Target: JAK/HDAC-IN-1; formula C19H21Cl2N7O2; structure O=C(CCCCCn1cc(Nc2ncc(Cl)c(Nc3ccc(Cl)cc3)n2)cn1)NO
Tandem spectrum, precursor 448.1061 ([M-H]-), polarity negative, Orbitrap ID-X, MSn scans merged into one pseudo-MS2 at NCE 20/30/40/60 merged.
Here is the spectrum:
# 30-100%
448.104 [C19H20Cl2N7O2-],218.104,430.094 [C19H18Cl2N7O-],106.028 [C4H2N4-],277.096
# 5-30%
151.007
# 0-5%
41.998 [CNO-],79.017 [C3HN3-],415.083 [C19H17Cl2N6O-],107.036 [C4H3N4-],227.013,254.024,100.991,412.128 [C19H19ClN7O2-],119.036,175.099 [C9H11N4-]
